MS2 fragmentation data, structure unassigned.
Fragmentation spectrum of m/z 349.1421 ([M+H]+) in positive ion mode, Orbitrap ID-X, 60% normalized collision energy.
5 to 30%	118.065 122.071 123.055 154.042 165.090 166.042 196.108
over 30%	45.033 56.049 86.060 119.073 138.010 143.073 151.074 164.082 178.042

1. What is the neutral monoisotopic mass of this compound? 348.1353
2. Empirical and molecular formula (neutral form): C17H21ClN4O2
3. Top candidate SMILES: COCc1nc(OC)cc(N2CCN(c3cccc(Cl)c3)CC2)n1
